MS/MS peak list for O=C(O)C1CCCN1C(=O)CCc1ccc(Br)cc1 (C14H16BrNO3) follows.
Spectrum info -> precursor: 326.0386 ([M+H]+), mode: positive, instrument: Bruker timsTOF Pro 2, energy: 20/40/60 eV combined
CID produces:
strong (>30%): 70.0663 104.0633 116.0716 168.9656 182.9814 326.0400
medium (5-30%): 103.0557 280.0340
weak (<5%): 78.0477 89.0397 90.0468
